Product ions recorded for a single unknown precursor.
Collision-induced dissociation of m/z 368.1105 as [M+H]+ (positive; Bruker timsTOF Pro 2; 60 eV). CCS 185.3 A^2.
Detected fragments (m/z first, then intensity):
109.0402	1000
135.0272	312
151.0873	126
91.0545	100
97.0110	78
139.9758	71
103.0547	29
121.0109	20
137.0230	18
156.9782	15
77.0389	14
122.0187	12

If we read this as [M+H]+, the neutral should be 368.1105 - 1.0073 = 367.1032 Da.
Only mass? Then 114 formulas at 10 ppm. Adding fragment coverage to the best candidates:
C13H22FN3O4S2 -1.0 ppm, 100%
C11H16F3N7O2S -1.6 ppm, 100%
C16H21N3O3S2 +2.2 ppm, 100%
C14H26NO4PS2 -2.4 ppm, 100%
Parsimony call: C16H21N3O3S2 (+2.2 ppm, RDBE 8) beats C13H22FN3O4S2, which covers the fragments equally but needs more heteroatom kinds.
Consistent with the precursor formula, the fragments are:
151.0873 C8H11N2O+, loss of C8H11NO2S2
139.9758 C6H4S2+, loss of C10H18N3O3
135.0272 C8H7S+, loss of C8H15N3O3S
109.0402 C5H5N2O+, loss of C11H17NO2S2
97.0110 C5H5S+, loss of C11H17N3O3S
Pretty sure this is Cc1cc(C(=O)NC2CC(C)S(=O)(=O)c3sccc32)nn1C(C)C - formula checks out as C16H21N3O3S2.
